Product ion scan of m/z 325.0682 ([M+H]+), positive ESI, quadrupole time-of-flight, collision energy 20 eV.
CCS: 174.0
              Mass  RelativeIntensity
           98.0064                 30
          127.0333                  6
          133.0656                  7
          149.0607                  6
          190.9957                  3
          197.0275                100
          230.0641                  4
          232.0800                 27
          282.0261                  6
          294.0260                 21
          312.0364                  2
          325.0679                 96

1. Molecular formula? C14H16N2O3S2
2. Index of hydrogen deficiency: 8
3. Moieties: sulfonamide, benzene ring, thiazole
4. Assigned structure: CC1Cc2cc(S(=O)(=O)N(C)Cc3nccs3)ccc2O1
